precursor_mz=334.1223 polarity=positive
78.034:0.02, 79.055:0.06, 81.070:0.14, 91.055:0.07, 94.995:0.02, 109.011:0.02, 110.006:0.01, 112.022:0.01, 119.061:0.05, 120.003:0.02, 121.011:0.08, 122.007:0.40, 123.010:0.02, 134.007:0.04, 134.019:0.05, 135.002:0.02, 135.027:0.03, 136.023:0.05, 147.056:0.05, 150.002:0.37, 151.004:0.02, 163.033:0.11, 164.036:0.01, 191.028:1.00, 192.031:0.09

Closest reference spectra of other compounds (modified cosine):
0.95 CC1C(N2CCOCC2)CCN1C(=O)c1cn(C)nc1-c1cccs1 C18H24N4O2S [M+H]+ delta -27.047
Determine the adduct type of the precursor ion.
[M+H]+
Mass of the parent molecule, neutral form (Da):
333.1147
So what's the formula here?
C16H19N3O3S
What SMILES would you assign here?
Cn1cc(C(=O)NC2CCC(C(=O)O)CC2)c(-c2cccs2)n1
Instrument:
Bruker timsTOF Pro 2
CE:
60 eV
CCS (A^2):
178.2
